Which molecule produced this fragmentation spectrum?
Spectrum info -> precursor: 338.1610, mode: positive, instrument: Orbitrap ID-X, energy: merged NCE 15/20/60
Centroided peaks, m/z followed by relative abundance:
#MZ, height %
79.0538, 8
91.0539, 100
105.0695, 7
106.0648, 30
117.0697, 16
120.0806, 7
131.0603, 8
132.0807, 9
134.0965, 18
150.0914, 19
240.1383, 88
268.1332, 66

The [M+H]+ assignment implies a neutral mass of 338.1610 - 1.0073 = 337.1537 Da.
Elemental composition C18H19N5O2 (-0.4 ppm, RDBE 12), picked from 18 formulas within 5 ppm.
Main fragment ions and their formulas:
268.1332 C17H18NO2+, loss of CH2N4
240.1383 C16H18NO+, loss of C2H2N4O
150.0914 C9H12NO+, loss of C9H8N4O
106.0648 C7H8N+, loss of C11H12N4O2
91.0539 C7H7+, loss of C11H13N5O2; benzyl/tropylium
Which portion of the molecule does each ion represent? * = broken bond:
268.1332 *C(C(=O)NC(CO)Cc1ccccc1)c1ccccc1
240.1383 *C(Cc1ccccc1)NC(=O)C(*)c1ccccc1
150.0914 *NC(CO)Cc1ccccc1
91.0539 *Cc1ccccc1
Record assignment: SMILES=n1(C(C(=O)NC(CO)Cc2ccccc2)c2ccccc2)cnnn1; formula=C18H19N5O2
